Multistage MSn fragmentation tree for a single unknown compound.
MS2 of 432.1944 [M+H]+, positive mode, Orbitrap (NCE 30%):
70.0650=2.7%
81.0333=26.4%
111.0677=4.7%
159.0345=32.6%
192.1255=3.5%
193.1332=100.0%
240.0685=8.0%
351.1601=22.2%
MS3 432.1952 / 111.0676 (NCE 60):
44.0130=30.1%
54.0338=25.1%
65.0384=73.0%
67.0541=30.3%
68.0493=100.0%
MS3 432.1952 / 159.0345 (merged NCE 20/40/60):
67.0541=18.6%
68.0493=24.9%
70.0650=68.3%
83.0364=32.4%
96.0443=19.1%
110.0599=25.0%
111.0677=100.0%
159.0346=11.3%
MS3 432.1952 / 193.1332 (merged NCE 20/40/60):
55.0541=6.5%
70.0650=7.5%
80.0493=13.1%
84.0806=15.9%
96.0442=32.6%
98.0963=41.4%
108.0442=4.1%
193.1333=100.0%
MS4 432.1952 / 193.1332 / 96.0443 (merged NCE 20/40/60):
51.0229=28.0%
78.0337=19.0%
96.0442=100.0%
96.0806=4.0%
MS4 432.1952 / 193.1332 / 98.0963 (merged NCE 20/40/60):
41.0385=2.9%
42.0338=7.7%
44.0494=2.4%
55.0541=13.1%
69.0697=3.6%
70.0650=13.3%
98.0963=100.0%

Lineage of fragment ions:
C22H30N3O4S+, minus C16H21N2O3S gives C6H9NO+
C22H30N3O4S+, minus C16H21N2O2 gives C6H9NO2S+
C22H30N3O4S+, minus C11H13NO3S gives C11H17N2O+, minus C6H11N gives C5H6NO+
C22H30N3O4S+, minus C11H13NO3S gives C11H17N2O+, minus C5H5NO gives C6H12N+
Q: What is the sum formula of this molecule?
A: C22H29N3O4S
Q: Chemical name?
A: lafutidine
Q: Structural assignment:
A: O=C(C[S+]([O-])Cc1ccco1)NCC=CCOc1cc(CN2CCCCC2)ccn1
